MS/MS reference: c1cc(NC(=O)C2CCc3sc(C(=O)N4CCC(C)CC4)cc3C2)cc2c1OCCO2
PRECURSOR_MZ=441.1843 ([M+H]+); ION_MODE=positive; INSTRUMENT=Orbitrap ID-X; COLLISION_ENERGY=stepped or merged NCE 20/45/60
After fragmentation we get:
INTENSE [over 30%]: [55.0540 [C4H7+] / 137.0415 [C8H9S+] / 163.0210 [C9H7OS+] / 262.1258 [C15H20NOS+] / 441.1834 [C24H29N2O4S+]]
MODERATE [5 to 30%]: [83.0851 [C6H11+] / 98.0960 [C6H12N+] / 126.0907 [C7H12NO+] / 152.0700 [C8H10NO2+] / 191.0158 [C10H7O2S+] / 290.1207 [C16H20NO2S+] / 342.0790 [C18H16NO4S+]]
